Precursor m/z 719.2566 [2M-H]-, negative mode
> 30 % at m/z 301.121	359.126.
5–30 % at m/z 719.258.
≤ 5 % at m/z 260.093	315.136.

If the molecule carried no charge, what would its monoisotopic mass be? 360.1321. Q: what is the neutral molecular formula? C18H20N2O6. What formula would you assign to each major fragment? 359.126 C18H19N2O6-; 301.121 C16H17N2O4-. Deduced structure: Cc1cc(C2(NC(=O)c3ccc(OCC(=O)O)cc3)CCOCC2)on1. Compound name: 2-(4-{[4-(3-methyl-1,2-oxazol-5-yl)oxan-4-yl]carbamoyl}phenoxy)acetic acid. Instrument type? Bruker timsTOF Pro 2. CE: 20/40/60 eV combined. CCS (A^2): 249.4.
